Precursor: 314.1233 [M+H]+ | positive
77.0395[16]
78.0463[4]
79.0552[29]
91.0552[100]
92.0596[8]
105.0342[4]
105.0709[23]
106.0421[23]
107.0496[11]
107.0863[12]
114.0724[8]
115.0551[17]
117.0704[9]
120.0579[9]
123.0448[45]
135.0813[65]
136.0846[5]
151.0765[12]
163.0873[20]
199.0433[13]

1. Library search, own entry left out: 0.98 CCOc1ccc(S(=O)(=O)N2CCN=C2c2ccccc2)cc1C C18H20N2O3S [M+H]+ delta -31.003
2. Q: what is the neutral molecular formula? C15H20FNO3S
3. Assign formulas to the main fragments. 199.0433 C9H11O3S+, 117.0704 C9H9+, 107.0496 C7H7O+
4. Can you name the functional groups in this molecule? sulfonamide, benzene ring, piperidine, pyrrolidine
5. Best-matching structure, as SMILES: CCOc1ccc(S(=O)(=O)N2CC3C(CF)C3C2)cc1C
6. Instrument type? Bruker timsTOF Pro 2
7. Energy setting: 40 eV
